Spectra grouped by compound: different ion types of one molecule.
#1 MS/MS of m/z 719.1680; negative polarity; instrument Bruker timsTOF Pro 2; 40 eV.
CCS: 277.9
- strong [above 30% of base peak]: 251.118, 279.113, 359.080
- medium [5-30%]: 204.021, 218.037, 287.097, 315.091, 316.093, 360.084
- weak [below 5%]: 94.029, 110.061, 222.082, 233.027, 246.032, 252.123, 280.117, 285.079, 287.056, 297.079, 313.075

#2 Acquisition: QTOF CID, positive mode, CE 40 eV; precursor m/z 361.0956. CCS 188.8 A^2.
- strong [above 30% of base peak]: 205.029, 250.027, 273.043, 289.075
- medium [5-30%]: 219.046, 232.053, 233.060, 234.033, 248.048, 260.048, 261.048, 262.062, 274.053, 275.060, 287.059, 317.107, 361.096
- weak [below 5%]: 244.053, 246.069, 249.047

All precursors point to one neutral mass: 360.0876 from 719.1680 as [2M-H]-, 360.0883 from 361.0956 as [M+H]+.
So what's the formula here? C18H17ClN2O4. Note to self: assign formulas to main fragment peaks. from the [M+H]+ precursor, 317.107 C17H18ClN2O2+, 289.075 C15H14ClN2O2+, 273.043 C14H10ClN2O2+, 250.027 C12H9ClNO3+, 234.033 C12H9ClNO2+. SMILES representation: CC(C(=O)O)N(C(=O)c1ccc(Oc2ccncc2)c(Cl)c1)C1CC1.
